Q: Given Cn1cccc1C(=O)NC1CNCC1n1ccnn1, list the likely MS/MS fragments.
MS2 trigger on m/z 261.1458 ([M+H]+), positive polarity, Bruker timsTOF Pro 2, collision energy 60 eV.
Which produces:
INTENSE [30-100%]:
108.045 [C6H6NO+] / 80.050 [C5H6N+] / 68.050 [C4H6N+]
MODERATE [5-30%]:
82.064 [C5H8N+] / 78.034 [C5H4N+] / 123.056 [C6H7N2O+] / 82.029 [C4H4NO+] / 107.061 [C6H7N2+]
FAINT [0-5%]:
94.065 / 67.042 [C4H5N+] / 70.039 [C2H4N3+] / 135.057
